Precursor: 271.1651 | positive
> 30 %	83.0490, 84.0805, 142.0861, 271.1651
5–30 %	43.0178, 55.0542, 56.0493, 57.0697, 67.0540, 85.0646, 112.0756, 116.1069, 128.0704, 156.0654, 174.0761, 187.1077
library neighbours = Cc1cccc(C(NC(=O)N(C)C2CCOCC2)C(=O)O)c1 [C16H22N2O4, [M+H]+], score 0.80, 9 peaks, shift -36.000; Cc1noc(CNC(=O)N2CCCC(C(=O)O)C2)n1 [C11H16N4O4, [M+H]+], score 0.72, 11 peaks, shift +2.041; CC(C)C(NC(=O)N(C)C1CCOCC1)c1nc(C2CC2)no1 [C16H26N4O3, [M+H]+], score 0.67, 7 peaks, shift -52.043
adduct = [M+H]+
formula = C13H22N2O4
smiles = CN(C(=O)N1CCCC(C(=O)O)C1)C1CCOCC1
instrument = Orbitrap ID-X, MSn scans merged into one pseudo-MS2
collision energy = stepped or merged NCE 15/20/40/60
